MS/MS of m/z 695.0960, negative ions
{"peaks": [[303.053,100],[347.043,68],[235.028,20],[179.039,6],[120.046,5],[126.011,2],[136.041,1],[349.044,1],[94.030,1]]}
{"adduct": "[2M-H]-", "formula": "C16H13ClN2O5", "fragments": "347.043 C16H12ClN2O5-, 303.053 C15H12ClN2O3-, 235.028 C11H8ClN2O2-, 179.039 C9H8ClN2-, 120.046 C7H6NO-", "groups": "carboxylic acid; amide; lactam; benzene ring; furan; aryl chloride", "smiles": "O=C(O)c1ccc(C(=O)NC2CCN(c3ccccc3Cl)C2=O)o1", "instrument": "Bruker timsTOF Pro 2", "collision_energy": "stepped 20/40/60 eV", "ccs": "254.5"}
